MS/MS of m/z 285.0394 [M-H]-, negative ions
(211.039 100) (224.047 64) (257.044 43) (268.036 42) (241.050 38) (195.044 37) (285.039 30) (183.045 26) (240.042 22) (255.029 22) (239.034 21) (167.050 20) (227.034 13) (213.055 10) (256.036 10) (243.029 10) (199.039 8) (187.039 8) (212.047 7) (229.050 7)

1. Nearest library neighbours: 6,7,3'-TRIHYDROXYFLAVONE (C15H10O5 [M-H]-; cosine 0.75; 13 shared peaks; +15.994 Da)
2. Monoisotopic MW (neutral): 286.0477
3. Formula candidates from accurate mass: C14H5F3N4 (+0.2 ppm), C7H13F2N4O2PS (+0.7 ppm), C16H11FO2S (+1.0 ppm), C15H10O6 (-3.7 ppm); 25 CHNOPSFCl formulas within 5 ppm
4. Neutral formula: C15H10O6
5. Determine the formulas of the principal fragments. 268.036 C15H8O5-, 257.044 C14H9O5-, 241.050 C14H9O4-, 224.047 C14H8O3-, 211.039 C13H7O3-
6. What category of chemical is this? Anthraquinones
7. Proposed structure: O=C1c2cc(O)cc(O)c2C(=O)c2c(O)cc(CO)cc21
8. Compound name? Citreorosein
9. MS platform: Orbitrap ID-X
10. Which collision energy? NCE 60
